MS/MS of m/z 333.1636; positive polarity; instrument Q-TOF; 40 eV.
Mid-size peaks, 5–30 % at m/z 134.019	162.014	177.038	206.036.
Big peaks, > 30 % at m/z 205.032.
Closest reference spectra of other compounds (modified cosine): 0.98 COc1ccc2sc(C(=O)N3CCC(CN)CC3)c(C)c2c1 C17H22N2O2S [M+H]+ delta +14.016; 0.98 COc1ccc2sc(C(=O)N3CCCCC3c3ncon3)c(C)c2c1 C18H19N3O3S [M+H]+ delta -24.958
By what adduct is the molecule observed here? [M+H]+
Possible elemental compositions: C10H26ClFN6OS (+0.6 ppm), C13H27F3N2S2 (-1.4 ppm), C18H24N2O2S (+1.4 ppm), C12H26F2N2O4S (-5.5 ppm); 51 CHNOPSFCl formulas within 10 ppm
Assigned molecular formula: C18H24N2O2S
Contained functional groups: amide, methoxy, secondary amine, benzene ring, piperidine, thiophene
Predicted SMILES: CNCC1CCN(C(=O)c2sc3ccc(OC)cc3c2C)CC1
